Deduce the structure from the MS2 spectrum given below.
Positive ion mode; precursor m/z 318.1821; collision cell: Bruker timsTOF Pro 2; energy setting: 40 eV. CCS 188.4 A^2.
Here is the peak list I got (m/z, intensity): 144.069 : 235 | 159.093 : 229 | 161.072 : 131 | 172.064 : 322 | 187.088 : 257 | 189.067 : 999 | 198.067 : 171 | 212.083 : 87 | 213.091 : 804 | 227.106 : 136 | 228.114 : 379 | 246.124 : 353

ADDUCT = [M+H]+
NEUTRAL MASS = 317.1739
PRECURSOR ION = C17H24N3O3+
FRAGMENTS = 246.124 C13H16N3O2+, 228.114 C13H14N3O+, 189.067 C10H9N2O2+, 187.088 C11H11N2O+, 172.064 C10H8N2O+
FORMULA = C17H23N3O3
RDBE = 8
GROUPS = amide; alcohol; benzene ring; imidazole
SMILES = CCOC1CC(N(C)C(=O)c2ccc3c(c2)nc(CO)n3C)C1
